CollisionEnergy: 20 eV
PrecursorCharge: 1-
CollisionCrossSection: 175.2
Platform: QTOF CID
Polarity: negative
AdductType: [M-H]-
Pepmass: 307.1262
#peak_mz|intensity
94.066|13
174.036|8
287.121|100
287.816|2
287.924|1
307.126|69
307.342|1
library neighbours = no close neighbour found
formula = C16H18F2N2O2
fragments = 287.121 C16H16FN2O2-; 174.036 C10H5FNO-; 94.066 C6H8N-
groups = amide, alcohol, benzene ring, indole, piperidine, aryl fluoride
smiles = O=C(Cc1c[nH]c2cc(F)ccc12)N1CCCC(F)(CO)C1
